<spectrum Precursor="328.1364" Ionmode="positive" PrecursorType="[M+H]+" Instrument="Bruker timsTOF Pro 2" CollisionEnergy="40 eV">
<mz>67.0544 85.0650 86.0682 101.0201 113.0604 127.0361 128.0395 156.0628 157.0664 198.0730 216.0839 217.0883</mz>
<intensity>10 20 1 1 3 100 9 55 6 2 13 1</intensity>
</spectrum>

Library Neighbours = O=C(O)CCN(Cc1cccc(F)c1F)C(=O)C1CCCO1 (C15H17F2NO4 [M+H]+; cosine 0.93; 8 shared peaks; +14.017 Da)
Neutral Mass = 327.1282
Candidate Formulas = C11H23ClFN5OS (-1.4 ppm), C16H19F2NO4 (+2.8 ppm), C14H21F4NOS (+3.4 ppm), C11H22FN3O5S (+8.3 ppm), C13H19FN5O2P (+9.4 ppm); 46 CHNOPSFCl formulas within 10 ppm
Formula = C16H19F2NO4
Rdbe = 7
Smiles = O=C(O)CCN(Cc1cccc(F)c1F)C(=O)C1CCCOC1
